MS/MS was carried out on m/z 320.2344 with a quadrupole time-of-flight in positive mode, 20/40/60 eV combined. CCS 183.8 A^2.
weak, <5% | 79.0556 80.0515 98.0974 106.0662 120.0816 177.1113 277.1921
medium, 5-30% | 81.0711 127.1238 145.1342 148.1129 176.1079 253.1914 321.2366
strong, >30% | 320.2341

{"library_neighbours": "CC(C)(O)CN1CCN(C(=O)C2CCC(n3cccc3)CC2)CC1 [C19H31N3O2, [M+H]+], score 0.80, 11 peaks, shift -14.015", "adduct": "[M+H]+", "neutral_mass": "319.2260", "formula": "C18H29N3O2", "smiles": "CC(O)CN1CCN(C(=O)C2CCC(n3cccc3)CC2)CC1", "name": "1-{4-[4-(1H-pyrrol-1-yl)cyclohexanecarbonyl]piperazin-1-yl}propan-2-ol"}
